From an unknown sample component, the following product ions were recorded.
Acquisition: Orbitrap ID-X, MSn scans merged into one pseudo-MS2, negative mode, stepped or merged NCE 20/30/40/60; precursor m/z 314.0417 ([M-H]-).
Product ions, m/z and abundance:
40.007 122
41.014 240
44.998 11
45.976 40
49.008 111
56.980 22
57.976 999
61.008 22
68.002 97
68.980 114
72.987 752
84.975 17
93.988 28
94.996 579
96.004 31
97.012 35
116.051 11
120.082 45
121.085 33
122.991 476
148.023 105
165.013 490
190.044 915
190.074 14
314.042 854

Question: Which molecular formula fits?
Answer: C15H13N3OS2
Question: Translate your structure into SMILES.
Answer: c1ccccc1Cc1nnc(NC(=O)Cc2cccs2)s1
